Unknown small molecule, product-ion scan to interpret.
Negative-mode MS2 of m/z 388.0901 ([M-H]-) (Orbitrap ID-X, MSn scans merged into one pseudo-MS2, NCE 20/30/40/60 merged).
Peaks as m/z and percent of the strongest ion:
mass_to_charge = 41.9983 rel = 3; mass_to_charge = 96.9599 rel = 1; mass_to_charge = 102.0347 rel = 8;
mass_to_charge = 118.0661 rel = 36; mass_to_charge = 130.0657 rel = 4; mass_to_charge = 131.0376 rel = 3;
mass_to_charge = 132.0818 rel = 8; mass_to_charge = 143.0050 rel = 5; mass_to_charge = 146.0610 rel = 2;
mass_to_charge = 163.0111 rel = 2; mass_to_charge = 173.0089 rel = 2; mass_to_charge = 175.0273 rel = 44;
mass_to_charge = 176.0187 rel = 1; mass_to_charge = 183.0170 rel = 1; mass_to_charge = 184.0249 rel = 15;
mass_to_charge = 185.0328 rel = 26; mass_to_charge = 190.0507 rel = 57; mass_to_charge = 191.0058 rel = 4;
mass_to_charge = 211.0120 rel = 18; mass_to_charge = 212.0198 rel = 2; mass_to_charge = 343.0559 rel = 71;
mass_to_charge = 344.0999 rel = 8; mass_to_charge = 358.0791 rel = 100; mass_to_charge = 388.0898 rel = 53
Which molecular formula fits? C19H14F3N3O3. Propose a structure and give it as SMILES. CN1C(=O)N(c2ccc(C#N)c(C(F)(F)F)c2)C(=O)C1(CO)c1ccccc1.
